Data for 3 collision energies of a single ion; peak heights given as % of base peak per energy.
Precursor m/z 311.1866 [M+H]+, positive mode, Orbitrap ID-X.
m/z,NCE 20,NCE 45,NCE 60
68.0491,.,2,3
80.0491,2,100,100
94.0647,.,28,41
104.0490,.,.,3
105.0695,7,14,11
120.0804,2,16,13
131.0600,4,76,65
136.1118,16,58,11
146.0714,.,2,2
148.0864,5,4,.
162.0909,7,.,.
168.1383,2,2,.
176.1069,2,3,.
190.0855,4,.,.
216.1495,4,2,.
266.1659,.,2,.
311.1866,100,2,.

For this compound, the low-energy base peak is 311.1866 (C18H23N4O+) and the high-energy base peak is 80.0491 (C5H6N+).
Question: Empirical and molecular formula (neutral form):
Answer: C18H22N4O
Question: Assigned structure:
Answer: CC(C)CC(C(=O)NCc1nc2ccccc2[nH]1)n1cccc1
